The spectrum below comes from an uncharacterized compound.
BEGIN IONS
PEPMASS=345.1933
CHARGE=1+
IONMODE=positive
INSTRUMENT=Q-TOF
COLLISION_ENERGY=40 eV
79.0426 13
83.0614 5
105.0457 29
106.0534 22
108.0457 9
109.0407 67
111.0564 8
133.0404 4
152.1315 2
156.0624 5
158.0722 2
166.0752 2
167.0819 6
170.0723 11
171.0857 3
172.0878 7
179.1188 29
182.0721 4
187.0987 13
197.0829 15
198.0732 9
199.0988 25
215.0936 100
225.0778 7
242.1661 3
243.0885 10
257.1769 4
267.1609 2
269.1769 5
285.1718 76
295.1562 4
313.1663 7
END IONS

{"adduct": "[M+H]+", "neutral_mass": "344.1848", "precursor_ion": "C18H25N4O3+", "fragments": "285.1718 C16H21N4O+; 215.0936 C11H11N4O+; 179.1188 C10H15N2O+; 109.0407 C5H5N2O+; 105.0457 C6H5N2+", "formula": "C18H24N4O3", "rdbe": "9", "groups": "ester; amide; methoxy; pyridine; pyrazole", "smiles": "c1(C(=O)NC(C(=O)OC)c2cccnc2)cnn(C(CC)CC)c1C", "name": "methyl 2-{[5-methyl-1-(pentan-3-yl)-1H-pyrazol-4-yl]formamido}-2-(pyridin-3-yl)acetate"}
